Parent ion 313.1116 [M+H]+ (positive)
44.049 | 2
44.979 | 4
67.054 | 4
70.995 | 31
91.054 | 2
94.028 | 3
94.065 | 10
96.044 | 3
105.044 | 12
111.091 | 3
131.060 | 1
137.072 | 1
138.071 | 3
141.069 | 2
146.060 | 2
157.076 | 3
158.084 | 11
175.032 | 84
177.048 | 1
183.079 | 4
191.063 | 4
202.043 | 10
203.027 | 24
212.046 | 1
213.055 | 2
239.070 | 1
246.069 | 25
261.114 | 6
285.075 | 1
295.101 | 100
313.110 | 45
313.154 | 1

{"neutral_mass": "312.1045", "candidate_formulas": "C16H16N4OS (-0.5 ppm), C8H18ClFN8S (-1.4 ppm), C17H22Cl2O (-1.4 ppm), C13H23ClFO3P (-4.5 ppm); 26 CHNOPSFCl formulas within 5 ppm", "formula": "C16H16N4OS", "neutral_losses": "H2O (water) to 295.101", "rdbe": "11", "groups": "amide, pyridine, thiazole", "smiles": "c1ccn(CCNC(=O)Cc2csc(-c3ccccn3)n2)c1", "instrument": "Orbitrap ID-X", "collision_energy": "NCE 20/30/60 merged"}
